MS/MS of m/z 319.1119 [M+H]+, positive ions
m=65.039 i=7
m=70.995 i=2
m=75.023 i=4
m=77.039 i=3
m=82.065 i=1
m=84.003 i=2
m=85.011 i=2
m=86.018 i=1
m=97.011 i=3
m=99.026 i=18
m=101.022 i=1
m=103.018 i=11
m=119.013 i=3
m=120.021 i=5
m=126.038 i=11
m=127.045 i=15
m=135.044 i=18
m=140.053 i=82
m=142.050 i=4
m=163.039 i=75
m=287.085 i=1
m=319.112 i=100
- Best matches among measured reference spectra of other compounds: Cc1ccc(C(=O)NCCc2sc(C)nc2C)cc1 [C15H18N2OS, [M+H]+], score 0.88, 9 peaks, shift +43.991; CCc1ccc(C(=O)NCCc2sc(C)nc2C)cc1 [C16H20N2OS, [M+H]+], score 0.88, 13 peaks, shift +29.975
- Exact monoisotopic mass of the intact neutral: 318.1038
- So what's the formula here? C16H18N2O3S
- Any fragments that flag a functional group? 77.039 = phenyl
- Propose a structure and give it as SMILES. O=C(NCCc1sc(C)nc1C)c1ccc(C(=O)OC)cc1
- Instrument: Bruker timsTOF Pro 2
- Which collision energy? 20/40/60 eV combined
- CCS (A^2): 178.4
